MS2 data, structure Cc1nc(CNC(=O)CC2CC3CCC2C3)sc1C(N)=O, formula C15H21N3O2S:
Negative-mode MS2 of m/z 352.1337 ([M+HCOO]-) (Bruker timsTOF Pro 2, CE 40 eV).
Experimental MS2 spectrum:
Abundant	98.007 [C4H4NS-] / 141.012 [C5H5N2OS-] / 306.130 [C15H20N3O2S-]
Less abundant	70.995 / 114.000 / 263.121 [C14H19N2OS-]
Low abundance	162.047 / 170.038 [C6H8N3OS-] / 191.119 / 272.141
Ion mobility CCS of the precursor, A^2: 183.9
